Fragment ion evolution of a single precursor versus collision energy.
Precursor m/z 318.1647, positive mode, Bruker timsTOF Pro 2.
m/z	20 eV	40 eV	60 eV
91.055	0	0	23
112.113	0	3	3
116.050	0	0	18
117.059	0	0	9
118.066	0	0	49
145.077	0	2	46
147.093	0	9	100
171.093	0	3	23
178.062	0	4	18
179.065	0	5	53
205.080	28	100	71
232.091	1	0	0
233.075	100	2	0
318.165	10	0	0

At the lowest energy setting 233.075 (C12H13N2OS+) is the base peak; at the highest, 147.093 (C9H11N2+) is.
adduct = [M+H]+
fragments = 233.075 C12H13N2OS+; 205.080 C11H13N2S+; 179.065 C9H11N2S+; 147.093 C9H11N2+; 145.077 C9H9N2+; 118.066 C8H8N+; 116.050 C8H6N+
formula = C17H23N3OS
smiles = Cc1nc(SC(C)C(=O)NC2CCCC2)c(C#N)c(C)c1C
name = 2-[(3-cyano-4,5,6-trimethylpyridin-2-yl)sulfanyl]-N-cyclopentylpropanamide
